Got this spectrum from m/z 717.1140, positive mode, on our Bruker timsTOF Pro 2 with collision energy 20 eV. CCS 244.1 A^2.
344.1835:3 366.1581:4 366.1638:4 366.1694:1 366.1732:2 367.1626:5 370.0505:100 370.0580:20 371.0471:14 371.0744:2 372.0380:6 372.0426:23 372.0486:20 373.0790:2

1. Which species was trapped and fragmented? [2M+Na]+
2. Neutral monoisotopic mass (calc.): 347.0608
3. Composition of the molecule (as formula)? C15H14ClN5OS
